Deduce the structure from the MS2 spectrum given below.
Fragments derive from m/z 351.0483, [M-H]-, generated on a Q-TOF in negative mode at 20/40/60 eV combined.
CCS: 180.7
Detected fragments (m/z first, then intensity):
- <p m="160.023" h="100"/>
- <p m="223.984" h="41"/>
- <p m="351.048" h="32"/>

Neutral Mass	352.0551
Precursor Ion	C15H15N2O4S2-
Formula	C15H16N2O4S2
Rdbe	9
Smiles	O=C(O)C1CCCCN1S(=O)(=O)c1csc(-c2ccccc2)n1
